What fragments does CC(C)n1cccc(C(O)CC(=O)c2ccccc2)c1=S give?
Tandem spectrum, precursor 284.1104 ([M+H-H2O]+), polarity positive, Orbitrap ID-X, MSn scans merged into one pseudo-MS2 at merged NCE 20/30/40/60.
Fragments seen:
**small [up to 5%]** 251.1301 224.0527 [C14H10NS+] 223.0448 [C14H9NS+] 136.0214 [C7H6NS+] 53.0384
**medium [5 to 30%]** 242.0631 [C14H12NOS+] 208.0756 95.0489
**large [over 30%]** 284.1100 [C17H18NOS+] 105.0333 [C7H5O+] 77.0384 [C6H5+] 51.0229
